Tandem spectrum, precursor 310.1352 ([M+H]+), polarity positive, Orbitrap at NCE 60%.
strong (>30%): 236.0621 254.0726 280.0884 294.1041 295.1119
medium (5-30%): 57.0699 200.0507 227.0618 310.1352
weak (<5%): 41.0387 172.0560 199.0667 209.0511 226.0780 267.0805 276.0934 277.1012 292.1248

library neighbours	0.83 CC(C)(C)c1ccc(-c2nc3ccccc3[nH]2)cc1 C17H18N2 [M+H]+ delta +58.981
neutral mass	309.1277
formula	C18H16FN3O
precursor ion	C18H17FN3O+
fragments	295.1119 C17H14FN3O+; 294.1041 C17H13FN3O+; 280.0884 C16H11FN3O+; 254.0726 C14H9FN3O+; 236.0621 C14H7FN3+
rdbe	12
smiles	CC(C)(C)c1nc2c3cc[nH]c(=O)c3c3cc(F)ccc3c2[nH]1
name	Pyridone 6
